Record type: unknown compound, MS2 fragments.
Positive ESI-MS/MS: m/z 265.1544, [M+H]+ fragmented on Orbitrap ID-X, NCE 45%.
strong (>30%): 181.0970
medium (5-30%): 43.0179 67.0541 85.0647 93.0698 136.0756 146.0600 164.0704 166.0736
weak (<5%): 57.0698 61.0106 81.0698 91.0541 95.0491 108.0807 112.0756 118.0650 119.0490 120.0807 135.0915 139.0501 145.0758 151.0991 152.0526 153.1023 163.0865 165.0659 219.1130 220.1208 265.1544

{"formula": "C14H20N2O3", "smiles": "CC(C)c1cc(C(=O)NC2(C)CCOC2)cc(=O)[nH]1"}
